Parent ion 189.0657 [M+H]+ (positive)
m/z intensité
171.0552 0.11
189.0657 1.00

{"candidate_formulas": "C10H8N2O2 (-0.8 ppm), C7H12ClF3 (+2.5 ppm), C5H9ClN6 (+3.7 ppm)", "formula": "C10H8N2O2", "rdbe": "8", "smiles": "n1[nH]c(C(=O)O)cc1-c1ccccc1", "instrument": "Orbitrap ID-X", "collision_energy": "20% (normalized)"}
